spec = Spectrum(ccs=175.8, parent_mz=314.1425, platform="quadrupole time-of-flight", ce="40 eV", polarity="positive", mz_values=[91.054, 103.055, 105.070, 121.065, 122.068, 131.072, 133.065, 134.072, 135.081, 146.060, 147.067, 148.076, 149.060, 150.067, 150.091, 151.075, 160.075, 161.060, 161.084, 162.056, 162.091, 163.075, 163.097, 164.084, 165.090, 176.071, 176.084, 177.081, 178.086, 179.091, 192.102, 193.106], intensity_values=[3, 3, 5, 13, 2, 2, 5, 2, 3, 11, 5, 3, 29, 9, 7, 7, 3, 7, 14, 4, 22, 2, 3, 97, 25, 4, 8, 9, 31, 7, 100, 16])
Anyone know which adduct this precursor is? [M+H]+
Write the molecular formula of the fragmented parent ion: C15H24NO4S+
Note: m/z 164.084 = C10H12O2+
Which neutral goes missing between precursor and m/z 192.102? C4H10O2S
Formula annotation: C15H23NO4S
Resolved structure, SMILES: CCCCS(=O)(=O)N1CCc2cc(OC)c(OC)cc2C1
